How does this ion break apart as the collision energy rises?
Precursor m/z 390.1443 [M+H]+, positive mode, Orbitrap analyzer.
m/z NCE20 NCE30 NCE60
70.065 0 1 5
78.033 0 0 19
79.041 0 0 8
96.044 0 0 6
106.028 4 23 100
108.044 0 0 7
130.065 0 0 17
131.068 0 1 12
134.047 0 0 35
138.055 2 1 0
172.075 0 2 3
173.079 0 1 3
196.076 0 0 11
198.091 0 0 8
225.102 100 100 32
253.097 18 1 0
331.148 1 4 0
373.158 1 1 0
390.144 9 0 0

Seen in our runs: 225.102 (C14H13N2O+) tops the low-energy scan, 106.028 (C6H4NO+) tops the high-energy scan.
Fragments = 253.097 C15H13N2O2+; 225.102 C14H13N2O+; 134.047 C7H6N2O+; 130.065 C9H8N+; 106.028 C6H4NO+; 78.033 C5H4N+
Formula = C22H19N3O4
Smiles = O=C(NC(Cc1ccccc1)C(=O)Nc1ccc2c(c1)OCO2)c1cccnc1
